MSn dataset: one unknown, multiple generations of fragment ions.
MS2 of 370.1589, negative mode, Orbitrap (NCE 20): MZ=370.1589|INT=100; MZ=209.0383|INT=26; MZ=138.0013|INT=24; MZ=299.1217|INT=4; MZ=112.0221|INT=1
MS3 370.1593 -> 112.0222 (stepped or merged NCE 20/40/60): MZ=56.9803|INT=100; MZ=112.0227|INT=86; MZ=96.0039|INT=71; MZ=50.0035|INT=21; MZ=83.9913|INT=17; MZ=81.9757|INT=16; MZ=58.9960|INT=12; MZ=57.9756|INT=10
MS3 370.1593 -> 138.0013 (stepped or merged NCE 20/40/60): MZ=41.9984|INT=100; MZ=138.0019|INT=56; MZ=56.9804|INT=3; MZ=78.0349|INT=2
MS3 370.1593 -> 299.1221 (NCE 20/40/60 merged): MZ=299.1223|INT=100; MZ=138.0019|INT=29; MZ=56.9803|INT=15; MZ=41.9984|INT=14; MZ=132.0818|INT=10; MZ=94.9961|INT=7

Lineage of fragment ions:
C20H24N3O2S- -(C15H18N2O2)-> C5H6NS-
C20H24N3O2S- -(C14H20N2O)-> C6H4NOS-
C20H24N3O2S- -(C3H5NO)-> C17H19N2OS-
- PRECURSOR_TYPE: [M-H]-
- State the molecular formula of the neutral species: C20H25N3O2S
- Predicted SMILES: Cc1sc(C(=O)NCC)cc1NC(=O)N1CCCC1c1cccc(C)c1
